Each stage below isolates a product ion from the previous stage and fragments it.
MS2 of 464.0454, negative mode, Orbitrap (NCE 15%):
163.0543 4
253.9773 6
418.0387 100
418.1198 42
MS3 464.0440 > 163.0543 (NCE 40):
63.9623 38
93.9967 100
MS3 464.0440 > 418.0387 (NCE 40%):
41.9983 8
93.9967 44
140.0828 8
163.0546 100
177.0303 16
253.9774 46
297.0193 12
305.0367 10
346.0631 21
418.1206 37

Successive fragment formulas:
C17H20Cl2N3O6S- -(C12H9Cl2NO4)-> C5H11N2O2S-
C17H20Cl2N3O6S- -(CH2O2)-> C16H18Cl2N3O4S-
1. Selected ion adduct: [M+HCOO]-
2. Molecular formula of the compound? C16H19Cl2N3O4S
3. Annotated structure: CS(=O)(=O)N1CCN(C(=O)CNC(=O)C=Cc2ccc(Cl)c(Cl)c2)CC1
